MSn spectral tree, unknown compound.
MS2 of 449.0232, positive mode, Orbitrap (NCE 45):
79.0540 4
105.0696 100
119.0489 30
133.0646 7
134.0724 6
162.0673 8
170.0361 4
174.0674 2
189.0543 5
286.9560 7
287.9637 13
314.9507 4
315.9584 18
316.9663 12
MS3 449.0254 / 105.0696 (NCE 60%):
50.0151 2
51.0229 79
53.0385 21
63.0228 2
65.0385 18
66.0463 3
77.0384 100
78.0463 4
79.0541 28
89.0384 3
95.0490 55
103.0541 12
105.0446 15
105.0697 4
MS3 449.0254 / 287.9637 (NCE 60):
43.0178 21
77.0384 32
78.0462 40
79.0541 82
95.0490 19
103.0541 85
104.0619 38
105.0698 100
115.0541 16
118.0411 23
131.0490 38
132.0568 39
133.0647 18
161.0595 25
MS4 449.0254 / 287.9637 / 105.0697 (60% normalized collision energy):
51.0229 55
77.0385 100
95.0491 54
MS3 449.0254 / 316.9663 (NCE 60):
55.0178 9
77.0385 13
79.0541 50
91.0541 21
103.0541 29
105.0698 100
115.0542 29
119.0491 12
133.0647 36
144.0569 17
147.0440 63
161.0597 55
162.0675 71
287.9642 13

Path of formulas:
C20H18IO4+, minus C12H9IO4 gives C8H9+
C20H18IO4+, minus C10H9O2 gives C10H9IO2+, minus C2IO2 gives C8H9+
C20H18IO4+, minus C9H8O gives C11H10IO3+
{"adduct": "[M+H]+", "formula": "C20H17IO4", "smiles": "Cc1ccc(C(=O)COc2ccc3c(C)c(C)c(=O)oc3c2I)cc1"}
